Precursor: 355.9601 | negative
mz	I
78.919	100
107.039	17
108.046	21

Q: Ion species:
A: [M-H]-
Q: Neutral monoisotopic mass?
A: 356.9670
Q: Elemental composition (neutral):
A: C13H12BrNO4S
Q: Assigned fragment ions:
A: 108.046 C6H6NO-, 107.039 C6H5NO-, 78.919 Br-
Q: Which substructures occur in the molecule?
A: phenol; methoxy; aniline nitrogen; sulfonamide; benzene ring; aryl bromide
Q: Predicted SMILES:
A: COc1ccc(Br)cc1S(=O)(=O)Nc1cccc(O)c1
Q: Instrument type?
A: Bruker timsTOF Pro 2
Q: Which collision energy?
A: 60 eV
Q: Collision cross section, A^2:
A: 166.9
